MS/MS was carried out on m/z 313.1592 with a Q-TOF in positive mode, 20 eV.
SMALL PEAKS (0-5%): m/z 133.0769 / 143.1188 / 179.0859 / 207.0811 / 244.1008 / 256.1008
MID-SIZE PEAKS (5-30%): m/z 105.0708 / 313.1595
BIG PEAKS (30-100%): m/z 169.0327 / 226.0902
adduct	[M+H]+
neutral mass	312.1508
fragments	226.0902 C11H16NO2S+, 169.0327 C8H9O2S+, 105.0708 C8H9+
formula	C15H24N2O3S
rdbe	5
groups	amide, sulfonamide, benzene ring
smiles	CCN(CC(=O)NC(C)C)S(=O)(=O)c1ccc(C)cc1C
